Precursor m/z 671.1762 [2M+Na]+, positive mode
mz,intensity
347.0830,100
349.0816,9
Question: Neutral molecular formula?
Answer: C18H16N2O2S
Question: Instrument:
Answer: Bruker timsTOF Pro 2
Question: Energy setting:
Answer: 40 eV
Question: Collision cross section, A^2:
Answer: 242.0
